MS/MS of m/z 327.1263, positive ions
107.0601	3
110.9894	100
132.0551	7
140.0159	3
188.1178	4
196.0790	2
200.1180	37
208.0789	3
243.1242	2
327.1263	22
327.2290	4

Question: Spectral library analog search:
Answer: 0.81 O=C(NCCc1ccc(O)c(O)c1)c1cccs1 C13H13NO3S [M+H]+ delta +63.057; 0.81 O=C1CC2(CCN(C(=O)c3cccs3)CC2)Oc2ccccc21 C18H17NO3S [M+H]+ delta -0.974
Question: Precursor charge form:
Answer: [M+H]+
Question: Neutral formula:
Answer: C17H18N4OS
Question: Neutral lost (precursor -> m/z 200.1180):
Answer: C5H5NOS
Question: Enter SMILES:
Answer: N#Cc1cccnc1N1CCC(CNC(=O)c2cccs2)CC1
Question: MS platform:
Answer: Orbitrap ID-X
Question: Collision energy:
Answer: NCE 30
